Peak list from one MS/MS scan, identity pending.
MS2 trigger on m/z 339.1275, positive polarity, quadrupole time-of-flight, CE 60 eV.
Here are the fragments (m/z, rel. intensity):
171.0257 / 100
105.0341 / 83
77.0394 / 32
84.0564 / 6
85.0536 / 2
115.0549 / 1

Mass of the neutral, [M+H]+ basis: 339.1275 - 1.0073 = 338.1202 Da
Exam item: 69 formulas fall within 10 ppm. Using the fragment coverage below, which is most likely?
C12H17F3N4O4 +0.1 ppm, 100%
C18H18N4OS +0.3 ppm, 100%
C10H14N10O4 +0.8 ppm, 100%
C13H21F2N2O4P -1.4 ppm, 100%
C15H16F2N4O3 +3.5 ppm, 100%
The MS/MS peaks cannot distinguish C15H16F2N4O3 from C10H14N10O4. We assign C15H16F2N4O3 (+3.5 ppm error, RDBE 9).
Consistent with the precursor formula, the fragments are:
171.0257 C8H5F2O2+, loss of C7H12N4O
84.0564 C3H6N3+, loss of C12H11F2NO3
Putative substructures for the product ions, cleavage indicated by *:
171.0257 *Cc1cccc2c1OC(F)(F)O2
84.0564 *c1ncnn1C
ID: C1OCCN(Cc2cccc3c2OC(F)(F)O3)C1c1ncnn1C  FORMULA: C15H16F2N4O3
